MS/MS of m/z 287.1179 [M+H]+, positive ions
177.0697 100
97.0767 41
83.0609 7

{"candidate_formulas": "C13H19ClF4 (-1.8 ppm), C11H18N4O3S (+2.3 ppm), C14H14F4N2 (+4.6 ppm); 32 CHNOPSFCl formulas within 10 ppm", "formula": "C11H18N4O3S", "precursor_ion": "C11H19N4O3S+", "name": "1-[(5-cyclopropyl-1,2,4-oxadiazol-3-yl)methyl]-4-methanesulfonylpiperazine", "smiles": "CS(=O)(=O)N1CCN(Cc2noc(C3CC3)n2)CC1", "instrument": "Bruker timsTOF Pro 2", "collision_energy": "40 eV", "ccs": "165.4"}
